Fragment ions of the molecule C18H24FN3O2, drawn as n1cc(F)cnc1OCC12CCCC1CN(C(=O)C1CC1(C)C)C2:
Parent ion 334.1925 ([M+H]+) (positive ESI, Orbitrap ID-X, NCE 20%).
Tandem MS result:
**Big peaks** 124.1118 / 220.1694 / 238.1347 / 334.1915
**Mid-size peaks** 97.0646 / 150.0911 / 264.1140
